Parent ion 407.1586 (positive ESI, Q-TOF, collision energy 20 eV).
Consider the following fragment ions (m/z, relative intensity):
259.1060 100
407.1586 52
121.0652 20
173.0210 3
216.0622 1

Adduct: [M+H]+
Neutral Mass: 406.1504
Candidate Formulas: C21H21F3N2O3 (+2.2 ppm), C19H32ClO3PS (+3.7 ppm), C12H28Cl2N6O5 (+3.7 ppm); 159 CHNOPSFCl formulas within 10 ppm
Formula: C21H21F3N2O3
Fragments: 259.1060 C12H14F3N2O+; 173.0210 C8H4F3O+; 121.0652 C8H9O+
Groups: amide, methoxy, benzene ring, piperazine, trifluoromethyl
Smiles: COc1ccc(CC(=O)N2CCN(C(=O)c3ccc(C(F)(F)F)cc3)CC2)cc1
